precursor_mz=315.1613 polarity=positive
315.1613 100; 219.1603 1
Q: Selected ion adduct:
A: [M+H]+
Q: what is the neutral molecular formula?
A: C17H19FN4O
Q: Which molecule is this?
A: 1-[1-(7-fluoroquinazolin-4-yl)-2-methyl-octahydropyrrolo[2,3-c]pyrrol-5-yl]ethan-1-one
Q: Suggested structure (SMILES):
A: CC(=O)N1CC2CC(C)N(c3ncnc4cc(F)ccc34)C2C1
Q: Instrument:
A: Orbitrap ID-X
Q: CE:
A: NCE 20%
